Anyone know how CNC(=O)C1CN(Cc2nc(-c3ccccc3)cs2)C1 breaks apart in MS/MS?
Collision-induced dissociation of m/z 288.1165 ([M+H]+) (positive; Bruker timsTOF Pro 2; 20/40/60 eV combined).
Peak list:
#ProductMz  RelativeIntensity %  Annotation
68.051  7  C4H6N+
86.061  4  C4H8NO+
98.061  5  C5H8NO+
127.087  100  C6H11N2O+
134.019  68
174.038  44  C10H8NS+
203.065  15  C11H11N2S+
288.118  68  C15H18N3OS+
Collision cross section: 235.9
